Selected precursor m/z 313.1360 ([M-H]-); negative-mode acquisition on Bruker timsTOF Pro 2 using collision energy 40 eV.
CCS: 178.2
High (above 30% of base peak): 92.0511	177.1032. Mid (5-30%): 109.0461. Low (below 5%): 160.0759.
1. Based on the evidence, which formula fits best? C18H19FN2O2
2. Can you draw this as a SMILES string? CC(C)(NC(=O)Cc1ccccc1F)C(=O)Nc1ccccc1
